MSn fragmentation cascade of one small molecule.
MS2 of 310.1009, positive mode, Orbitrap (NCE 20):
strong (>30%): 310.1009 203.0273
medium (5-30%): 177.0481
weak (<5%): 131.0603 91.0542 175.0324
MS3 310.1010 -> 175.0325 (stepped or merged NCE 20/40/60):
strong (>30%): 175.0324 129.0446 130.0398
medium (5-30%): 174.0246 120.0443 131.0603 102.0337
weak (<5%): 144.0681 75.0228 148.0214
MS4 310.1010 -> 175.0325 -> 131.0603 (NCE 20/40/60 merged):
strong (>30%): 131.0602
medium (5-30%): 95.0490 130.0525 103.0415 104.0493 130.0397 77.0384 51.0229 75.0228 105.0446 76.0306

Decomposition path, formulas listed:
C17H16N3OS+ -(C8H9NO)-> C9H7N2S+ -(CS)-> C8H7N2+
Question: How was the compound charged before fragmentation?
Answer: [M+H]+
Question: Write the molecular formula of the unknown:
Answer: C17H15N3OS
Question: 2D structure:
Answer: O=C(CSc1ncnc2ccccc12)NCc1ccccc1
